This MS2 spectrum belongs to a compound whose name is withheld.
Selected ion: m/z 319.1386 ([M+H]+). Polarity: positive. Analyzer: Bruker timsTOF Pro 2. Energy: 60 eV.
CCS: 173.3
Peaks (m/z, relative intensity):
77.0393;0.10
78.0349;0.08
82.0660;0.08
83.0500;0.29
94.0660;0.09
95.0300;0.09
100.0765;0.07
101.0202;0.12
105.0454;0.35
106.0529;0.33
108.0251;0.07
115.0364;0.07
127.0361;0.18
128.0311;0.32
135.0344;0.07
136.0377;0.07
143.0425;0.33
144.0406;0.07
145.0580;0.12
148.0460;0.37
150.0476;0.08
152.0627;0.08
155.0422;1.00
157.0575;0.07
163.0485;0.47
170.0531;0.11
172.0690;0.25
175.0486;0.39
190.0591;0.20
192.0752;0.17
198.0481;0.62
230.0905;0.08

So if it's [M+H]+, the molecule itself is 319.1386 - 1.0073 = 318.1313 Da.
Taking C13H17F3N4O2 from the 45 candidates at 10 ppm (+3.0 ppm error, RDBE 6).
Diagnostic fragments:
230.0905 C10H11F3N3+, loss of C3H7NO2
192.0752 C7H9F3N3+, loss of C6H9NO2
190.0591 C7H7F3N3+, loss of C6H11NO2
175.0486 C7H6F3N2+, loss of C6H12N2O2
163.0485 C6H6F3N2+, loss of C7H12N2O2
128.0311 C6H4F2N+, loss of C7H14FN3O2
106.0529 C6H6N2+, loss of C7H12F3N2O2
83.0500 C5H7O+, loss of C8H11F3N4O
82.0660 C5H8N+, loss of C8H10F3N3O2
Here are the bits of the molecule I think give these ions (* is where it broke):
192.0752 *N1CCc2[nH]nc(C(F)(F)F)c2C1
190.0591 *N1CCc2[nH]nc(C(F)(F)F)c2C1
175.0486 *CCc1[nH]nc(C(F)(F)F)c1C*
83.0500 *CC1CCC(*)O1
Annotation: C1c2c(C(F)(F)F)n[nH]c2CCN1C(=O)C1CCC(CN)O1, C13H17F3N4O2
